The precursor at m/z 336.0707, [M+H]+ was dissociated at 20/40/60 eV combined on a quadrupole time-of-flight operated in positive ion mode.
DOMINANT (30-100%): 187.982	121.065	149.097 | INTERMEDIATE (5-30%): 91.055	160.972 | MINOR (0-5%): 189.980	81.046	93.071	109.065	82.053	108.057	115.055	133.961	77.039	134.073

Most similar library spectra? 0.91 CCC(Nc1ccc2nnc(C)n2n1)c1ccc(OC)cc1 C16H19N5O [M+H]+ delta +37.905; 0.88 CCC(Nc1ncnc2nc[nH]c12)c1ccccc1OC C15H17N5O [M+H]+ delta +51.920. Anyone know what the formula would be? C15H18BrN3O. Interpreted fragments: 187.982 C5H7BrN3+, 149.097 C10H13O+, 121.065 C8H9O+, 91.055 C7H7+. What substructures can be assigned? methoxy; benzene ring; pyrimidine; aryl bromide. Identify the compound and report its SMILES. c1(N(C)C(CC)c2ccccc2OC)ncncc1Br. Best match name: 5-bromo-N-[1-(2-methoxyphenyl)propyl]-N-methylpyrimidin-4-amine.
